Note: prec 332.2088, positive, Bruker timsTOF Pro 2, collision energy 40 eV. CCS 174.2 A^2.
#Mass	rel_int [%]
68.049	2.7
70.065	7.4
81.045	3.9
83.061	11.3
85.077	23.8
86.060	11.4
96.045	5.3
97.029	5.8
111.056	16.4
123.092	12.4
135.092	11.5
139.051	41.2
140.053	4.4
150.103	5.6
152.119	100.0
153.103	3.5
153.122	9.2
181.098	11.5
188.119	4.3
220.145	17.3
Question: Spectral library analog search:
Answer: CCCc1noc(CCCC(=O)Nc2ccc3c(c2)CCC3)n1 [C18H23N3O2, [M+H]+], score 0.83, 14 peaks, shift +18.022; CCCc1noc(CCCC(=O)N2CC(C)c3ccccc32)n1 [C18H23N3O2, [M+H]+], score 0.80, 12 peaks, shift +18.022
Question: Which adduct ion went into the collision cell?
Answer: [M+H]+
Question: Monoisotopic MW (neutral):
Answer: 331.2008
Question: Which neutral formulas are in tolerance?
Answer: C17H25N5O2 (+2.1 ppm), C15H30N3O3P (-2.9 ppm), C12H23F2N9 (-8.8 ppm); 16 CHNOPSFCl formulas within 10 ppm
Question: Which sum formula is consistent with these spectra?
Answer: C17H25N5O2
Question: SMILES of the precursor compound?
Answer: CCCc1noc(CCCC(=O)N2CCCC(c3ccn[nH]3)C2)n1
